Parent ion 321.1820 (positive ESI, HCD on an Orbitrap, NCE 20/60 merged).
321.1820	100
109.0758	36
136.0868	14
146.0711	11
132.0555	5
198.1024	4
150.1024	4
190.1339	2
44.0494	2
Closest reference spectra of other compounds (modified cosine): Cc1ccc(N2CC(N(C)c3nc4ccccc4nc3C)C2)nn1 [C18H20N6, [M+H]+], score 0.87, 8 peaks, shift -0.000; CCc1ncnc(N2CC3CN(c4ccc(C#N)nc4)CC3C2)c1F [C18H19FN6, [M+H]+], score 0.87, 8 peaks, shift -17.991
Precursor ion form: [M+H]+
Formulas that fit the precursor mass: C10H21F5N6 (-0.2 ppm), C18H20N6 (-0.7 ppm), C16H29ClO4 (-2.2 ppm), C15H26F2N2OS (+4.2 ppm), C15H21FN6O (-4.3 ppm); 12 CHNOPSFCl formulas within 5 ppm
Write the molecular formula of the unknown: C18H20N6
Assign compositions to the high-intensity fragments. 198.1024 C12H12N3+; 146.0711 C8H8N3+; 136.0868 C7H10N3+; 132.0555 C7H6N3+; 109.0758 C6H9N2+
Which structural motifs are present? nitrile; pyridine; pyrrolidine; pyrimidine
Inferred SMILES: Cc1ncnc(N2CC3CN(c4cccc(C#N)n4)CC3C2)c1C
